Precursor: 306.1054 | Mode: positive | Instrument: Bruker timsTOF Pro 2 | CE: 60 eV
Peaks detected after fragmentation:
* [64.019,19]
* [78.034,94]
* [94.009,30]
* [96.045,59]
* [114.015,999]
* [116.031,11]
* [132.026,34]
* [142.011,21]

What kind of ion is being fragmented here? [M+H]+
Enter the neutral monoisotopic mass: 305.0976
Which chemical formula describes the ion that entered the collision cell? C15H14F2N3O2+
What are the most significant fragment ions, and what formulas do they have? 114.015 C5H2F2N+; 96.045 C5H6NO+
Formula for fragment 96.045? C5H6NO+
m/z 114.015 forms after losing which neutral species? C10H12N2O2
What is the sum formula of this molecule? C15H13F2N3O2
Note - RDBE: 10
Functional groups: amide, pyridine, pyrrolidine, aryl fluoride
Which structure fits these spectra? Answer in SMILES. O=C(c1ncc(F)cc1F)N1CCC(Oc2ccccn2)C1
